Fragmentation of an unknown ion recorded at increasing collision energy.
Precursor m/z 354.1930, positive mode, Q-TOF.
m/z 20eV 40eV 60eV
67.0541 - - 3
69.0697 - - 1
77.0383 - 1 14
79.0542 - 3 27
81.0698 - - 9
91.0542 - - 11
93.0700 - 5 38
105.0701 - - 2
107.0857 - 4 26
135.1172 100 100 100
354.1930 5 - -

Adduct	[M+H]+
Formula	C19H23N5O2
Smiles	O=C(Cn1nnn(-c2ccccc2)c1=O)NC12CC3CC(CC(C3)C1)C2
